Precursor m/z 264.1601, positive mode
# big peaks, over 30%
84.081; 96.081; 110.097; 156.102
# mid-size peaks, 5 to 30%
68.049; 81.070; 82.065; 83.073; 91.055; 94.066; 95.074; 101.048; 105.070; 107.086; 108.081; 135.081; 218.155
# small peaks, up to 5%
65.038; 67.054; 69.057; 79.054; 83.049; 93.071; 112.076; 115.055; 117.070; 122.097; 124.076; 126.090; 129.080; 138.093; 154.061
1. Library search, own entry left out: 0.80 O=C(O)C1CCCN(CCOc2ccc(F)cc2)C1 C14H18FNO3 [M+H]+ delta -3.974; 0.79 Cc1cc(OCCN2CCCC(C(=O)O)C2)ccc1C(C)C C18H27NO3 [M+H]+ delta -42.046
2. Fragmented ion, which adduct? [M+H]+
3. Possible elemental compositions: C15H21NO3 (+2.6 ppm), C13H23F2NS (+3.4 ppm), C10H22ClN5O (+5.8 ppm); 8 CHNOPSFCl formulas within 10 ppm
4. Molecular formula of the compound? C15H21NO3
5. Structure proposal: Cc1cccc(OCCN2CCC(C)(C(=O)O)C2)c1
6. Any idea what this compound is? 3-methyl-1-[2-(3-methylphenoxy)ethyl]pyrrolidine-3-carboxylic acid
7. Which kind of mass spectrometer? Bruker timsTOF Pro 2
8. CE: 40 eV
9. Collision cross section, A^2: 165.3
